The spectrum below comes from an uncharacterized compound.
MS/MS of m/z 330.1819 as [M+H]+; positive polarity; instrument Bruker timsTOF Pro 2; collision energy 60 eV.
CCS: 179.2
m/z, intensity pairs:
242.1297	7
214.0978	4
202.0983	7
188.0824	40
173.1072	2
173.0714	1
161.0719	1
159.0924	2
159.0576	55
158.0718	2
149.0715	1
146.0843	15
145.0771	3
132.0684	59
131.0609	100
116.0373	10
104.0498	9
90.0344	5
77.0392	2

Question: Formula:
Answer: C18H23N3O3
Question: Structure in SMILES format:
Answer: Cn1cnc2cc(C(=O)N3CCCC(C(C)(C)C(=O)O)C3)ccc21
